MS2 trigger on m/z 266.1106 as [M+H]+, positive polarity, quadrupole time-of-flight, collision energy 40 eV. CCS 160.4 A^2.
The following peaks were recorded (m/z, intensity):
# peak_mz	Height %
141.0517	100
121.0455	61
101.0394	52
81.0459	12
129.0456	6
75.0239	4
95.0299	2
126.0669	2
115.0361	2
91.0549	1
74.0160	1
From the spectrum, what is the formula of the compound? C13H13F2N3O
What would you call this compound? N-[1-(2,4-difluorophenyl)ethyl]-2-(1H-pyrazol-1-yl)acetamide
In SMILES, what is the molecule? CC(NC(=O)Cn1cccn1)c1ccc(F)cc1F
